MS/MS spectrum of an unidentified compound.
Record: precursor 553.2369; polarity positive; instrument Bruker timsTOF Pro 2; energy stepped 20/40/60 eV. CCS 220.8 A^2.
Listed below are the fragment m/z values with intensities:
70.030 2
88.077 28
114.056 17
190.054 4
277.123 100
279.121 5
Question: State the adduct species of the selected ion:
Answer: [2M+H]+
Question: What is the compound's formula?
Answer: C11H20N2O4S
Question: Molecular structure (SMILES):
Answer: O1CCN(C(=O)NCC2CCCCS2(=O)=O)CC1
